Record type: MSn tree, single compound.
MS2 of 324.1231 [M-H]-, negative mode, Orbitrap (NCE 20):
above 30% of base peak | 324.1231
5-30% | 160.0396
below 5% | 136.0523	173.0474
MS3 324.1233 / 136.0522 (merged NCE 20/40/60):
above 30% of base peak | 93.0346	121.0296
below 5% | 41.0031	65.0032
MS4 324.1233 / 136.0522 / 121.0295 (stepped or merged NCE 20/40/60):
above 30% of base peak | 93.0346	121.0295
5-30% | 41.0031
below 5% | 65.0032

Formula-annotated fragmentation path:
C19H18NO4-, minus C11H10NO2 gives C8H8O2-, minus CH3 gives C7H5O2-
1. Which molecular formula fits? C19H19NO4
2. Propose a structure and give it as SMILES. COc1ccc(CCNc2cc(=O)oc3ccccc23)cc1OC
